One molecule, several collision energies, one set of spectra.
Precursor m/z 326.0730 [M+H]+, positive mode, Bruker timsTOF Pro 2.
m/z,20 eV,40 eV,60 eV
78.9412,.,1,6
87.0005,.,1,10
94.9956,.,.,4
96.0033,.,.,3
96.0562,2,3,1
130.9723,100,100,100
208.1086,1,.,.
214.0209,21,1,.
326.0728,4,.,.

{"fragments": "214.0209 C8H9ClN3S+; 130.9723 C5H4ClS+", "formula": "C14H16ClN3O2S", "smiles": "c1(Cn2nccc2NC(=O)CC2CCCO2)ccc(Cl)s1"}
